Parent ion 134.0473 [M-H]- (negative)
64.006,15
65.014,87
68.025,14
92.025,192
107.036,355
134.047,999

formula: C5H5N5
class: Imidazopyrimidines / Purines and purine derivatives
smiles: Nc1ncnc2nc[nH]c12
name: adenine
reported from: Homo sapiens, Escherichia coli, among others
instrument: Orbitrap ID-X, MSn scans merged into one pseudo-MS2
collision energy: stepped or merged NCE 20/40/45/60
